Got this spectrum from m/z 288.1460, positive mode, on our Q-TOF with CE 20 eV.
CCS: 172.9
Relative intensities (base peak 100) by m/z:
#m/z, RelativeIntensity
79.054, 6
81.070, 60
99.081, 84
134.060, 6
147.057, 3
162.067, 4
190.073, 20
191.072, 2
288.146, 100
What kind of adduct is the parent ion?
[M+H]+
What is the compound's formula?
C14H17N5O2
Please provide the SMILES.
NC(=O)c1ccc(-c2nnn(CC3CCCCO3)n2)cc1
